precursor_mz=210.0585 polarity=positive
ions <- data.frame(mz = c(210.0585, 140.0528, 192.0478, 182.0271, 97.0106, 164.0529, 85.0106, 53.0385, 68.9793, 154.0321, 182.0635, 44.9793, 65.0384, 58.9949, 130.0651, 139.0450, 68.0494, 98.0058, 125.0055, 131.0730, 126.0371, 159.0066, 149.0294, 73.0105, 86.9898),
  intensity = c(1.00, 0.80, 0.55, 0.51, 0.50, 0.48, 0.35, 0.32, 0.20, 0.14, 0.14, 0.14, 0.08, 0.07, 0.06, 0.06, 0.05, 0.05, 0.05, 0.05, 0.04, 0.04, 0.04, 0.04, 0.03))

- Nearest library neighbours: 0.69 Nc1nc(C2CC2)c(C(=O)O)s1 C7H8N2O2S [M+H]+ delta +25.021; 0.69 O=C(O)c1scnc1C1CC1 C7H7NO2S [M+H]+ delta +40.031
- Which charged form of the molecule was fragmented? [M+H]+
- Neutral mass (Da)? 209.0510
- Which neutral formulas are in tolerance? C8H5F2N5 (-0.4 ppm), C10H11NO2S (+0.8 ppm), C7H12FNO3S (-4.6 ppm), C5H12ClN5S (+4.9 ppm)
- What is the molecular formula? C10H11NO2S
- SMILES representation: O=C(O)c1sc(C2CC2)nc1C1CC1
- Instrument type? Orbitrap ID-X, MSn scans merged into one pseudo-MS2
- Which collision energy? stepped or merged NCE 20/30/40/60
